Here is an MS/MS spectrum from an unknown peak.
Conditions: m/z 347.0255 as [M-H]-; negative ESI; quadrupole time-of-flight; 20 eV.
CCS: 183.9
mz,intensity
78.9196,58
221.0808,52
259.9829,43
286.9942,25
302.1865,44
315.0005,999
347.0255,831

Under [M-H]-, neutral M equals 347.0255 + 1.0073 = 348.0328 Da.
Allowing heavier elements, C13H13BrN6O fits at -1.9 ppm (RDBE 10).
Top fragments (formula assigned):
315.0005 C12H8BrN6-, loss of methanol (CH4O)
259.9829 C11H7BrN3-, loss of C2H5N3O
78.9196 Br-, loss of C13H12N6O; bromide
Final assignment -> 5-bromo-2-[(3S,4S)-3-methoxy-4-(1H-1,2,3-triazol-4-yl)pyrrolidin-1-yl]pyridine-3-carbonitrile, C13H13BrN6O, COC1CN(c2ncc(Br)cc2C#N)CC1c1c[nH]nn1
